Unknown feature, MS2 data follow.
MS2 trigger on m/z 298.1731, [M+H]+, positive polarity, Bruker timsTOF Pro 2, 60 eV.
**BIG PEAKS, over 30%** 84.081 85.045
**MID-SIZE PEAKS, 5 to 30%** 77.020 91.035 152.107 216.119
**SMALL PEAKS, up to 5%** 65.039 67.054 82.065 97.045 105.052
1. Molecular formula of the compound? C15H21F2N3O
2. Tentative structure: Cc1nccn1CC1CCCN1C(=O)CC1CC(F)(F)C1
3. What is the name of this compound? 2-(3,3-difluorocyclobutyl)-1-{2-[(2-methyl-1H-imidazol-1-yl)methyl]pyrrolidin-1-yl}ethan-1-one
